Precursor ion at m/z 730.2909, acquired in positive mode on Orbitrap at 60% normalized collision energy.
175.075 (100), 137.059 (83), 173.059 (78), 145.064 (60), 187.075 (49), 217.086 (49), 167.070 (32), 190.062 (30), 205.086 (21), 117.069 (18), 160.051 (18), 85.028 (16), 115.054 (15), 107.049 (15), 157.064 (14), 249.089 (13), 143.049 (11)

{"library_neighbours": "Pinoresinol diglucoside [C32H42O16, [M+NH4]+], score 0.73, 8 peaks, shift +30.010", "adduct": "[M+NH4]+", "formula": "C33H44O17", "fragments": "175.075 C11H11O2+, 173.059 C11H9O2+, 137.059 C8H9O2+", "class": "Lignans, neolignans and related compounds > Lignan glycosides", "smiles": "c1(OC)cc(C2OCC3C(c4cc(OC)c(OC5OC(CO)C(O)C(O)C5O)c(OC)c4)OCC23)ccc1OC1OC(CO)C(O)C(O)C1O", "name": "(+)-Medioresinol Di-O-", "main_genus": "Eleutherococcus"}
